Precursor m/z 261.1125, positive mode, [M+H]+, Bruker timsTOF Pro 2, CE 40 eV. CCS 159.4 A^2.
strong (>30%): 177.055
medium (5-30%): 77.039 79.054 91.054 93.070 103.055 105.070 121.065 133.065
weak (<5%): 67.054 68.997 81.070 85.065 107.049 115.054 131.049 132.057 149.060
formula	C15H16O4
fragments	177.055 C10H9O3+; 103.055 C8H7+; 77.039 C6H5+
diagnostic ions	77.039 = phenyl
smiles	Cc1cc(=O)oc2cc(OCC3CCCO3)ccc12
